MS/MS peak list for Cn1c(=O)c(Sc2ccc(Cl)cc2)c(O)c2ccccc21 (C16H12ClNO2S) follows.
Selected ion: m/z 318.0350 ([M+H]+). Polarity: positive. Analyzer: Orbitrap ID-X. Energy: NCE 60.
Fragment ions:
116.0494 4
117.0573 4
134.0600 11
137.0056 5
145.0523 2
150.0371 20
162.0550 12
178.0321 100
